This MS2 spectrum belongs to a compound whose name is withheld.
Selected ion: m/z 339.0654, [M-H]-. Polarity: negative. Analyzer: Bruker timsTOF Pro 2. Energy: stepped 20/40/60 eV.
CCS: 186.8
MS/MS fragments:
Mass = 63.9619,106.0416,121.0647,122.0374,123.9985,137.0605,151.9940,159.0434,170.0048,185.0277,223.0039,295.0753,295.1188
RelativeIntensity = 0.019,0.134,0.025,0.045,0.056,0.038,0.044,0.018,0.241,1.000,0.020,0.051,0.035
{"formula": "C14H16N2O6S", "smiles": "c1(OC)ccc(S(=O)(=O)Nc2cnoc2CC)cc1CC(=O)O", "name": "2-{5-[(5-ethyl-1,2-oxazol-4-yl)sulfamoyl]-2-methoxyphenyl}acetic acid"}
